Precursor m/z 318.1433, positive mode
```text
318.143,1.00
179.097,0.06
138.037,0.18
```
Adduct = [M+H]+
Formula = C17H20FN3S
Fragments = 179.097 C10H12FN2+; 138.037 C7H8NS+
Name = 1-[(2-cyclopropyl-1,3-thiazol-4-yl)methyl]-4-(2-fluorophenyl)piperazine
Smiles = Fc1ccccc1N1CCN(Cc2csc(C3CC3)n2)CC1
Instrument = Orbitrap ID-X
Collision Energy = NCE 20
